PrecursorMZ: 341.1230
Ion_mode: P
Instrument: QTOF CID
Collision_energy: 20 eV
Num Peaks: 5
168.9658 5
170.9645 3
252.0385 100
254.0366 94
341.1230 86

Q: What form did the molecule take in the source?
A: [M+H]+
Q: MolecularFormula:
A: C16H25BrN2O
Q: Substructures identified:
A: alcohol; secondary amine; tertiary amine; benzene ring; piperidine; aryl bromide
Q: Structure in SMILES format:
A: CCC(CO)NC1CCN(Cc2ccccc2Br)CC1
